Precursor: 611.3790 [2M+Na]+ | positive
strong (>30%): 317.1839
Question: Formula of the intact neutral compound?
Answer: C16H26N2O3
Question: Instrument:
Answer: Bruker timsTOF Pro 2
Question: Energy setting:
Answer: 20 eV
Question: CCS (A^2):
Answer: 245.0
